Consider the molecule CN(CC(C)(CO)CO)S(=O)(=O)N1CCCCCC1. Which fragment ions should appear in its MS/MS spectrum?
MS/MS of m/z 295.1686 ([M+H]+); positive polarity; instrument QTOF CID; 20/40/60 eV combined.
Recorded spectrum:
70.065, 98 = C4H8N+; 98.097, 384 = C6H12N+; 100.113, 241 = C6H14N+; 108.012, 181 = C2H6NO2S+;
116.108, 107 = C6H14NO+; 124.007, 291; 162.059, 366 = C6H12NO2S+; 193.101, 180 = C7H17N2O2S+;
196.064, 205 = C6H14NO4S+; 205.101, 1000 = C8H17N2O2S+; 277.158, 480 = C12H25N2O3S+; 295.169, 998 = C12H27N2O4S+
CCS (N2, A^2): 161.7
